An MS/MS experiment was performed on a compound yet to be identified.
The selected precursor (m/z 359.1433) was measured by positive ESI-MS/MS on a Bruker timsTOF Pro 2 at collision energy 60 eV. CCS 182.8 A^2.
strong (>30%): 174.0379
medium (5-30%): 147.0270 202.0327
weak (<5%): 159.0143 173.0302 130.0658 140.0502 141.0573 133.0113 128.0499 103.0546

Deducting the [M+H]+ adduct from the precursor gives 359.1433 - 1.0073 = 358.1360 Da.
89 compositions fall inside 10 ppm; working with C19H22N2O3S (+2.5 ppm; RDBE 10).
Peak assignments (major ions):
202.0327 C11H8NOS+, loss of C8H15NO2
174.0379 C10H8NS+, loss of C9H15NO3
173.0302 C10H7NS+, loss of C9H16NO3
159.0143 C9H5NS+, loss of C10H18NO3
130.0658 C9H8N+, loss of C10H15NO3S
Fragment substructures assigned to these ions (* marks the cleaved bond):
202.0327 *C(=O)c1cccc(-c2nc(C)cs2)c1
174.0379 *c1cccc(-c2nc(C)cs2)c1
173.0302 *c1cccc(-c2nc(C)cs2)c1
159.0143 *c1cccc(-c2nc(*)cs2)c1
Note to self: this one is c1ccc(C(=O)N2CCCC(CCC(=O)O)C2)cc1-c1nc(C)cs1, C19H22N2O3S.
Because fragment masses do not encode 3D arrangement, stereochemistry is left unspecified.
